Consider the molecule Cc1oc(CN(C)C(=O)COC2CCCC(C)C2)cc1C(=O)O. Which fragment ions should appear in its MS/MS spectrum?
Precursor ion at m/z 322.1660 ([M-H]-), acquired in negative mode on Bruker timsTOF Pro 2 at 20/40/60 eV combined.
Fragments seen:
{278.176, 1.00} | {322.166, 0.73} | {124.076, 0.38} | {224.129, 0.26} | {127.027, 0.11} | {110.024, 0.05} | {184.134, 0.03}
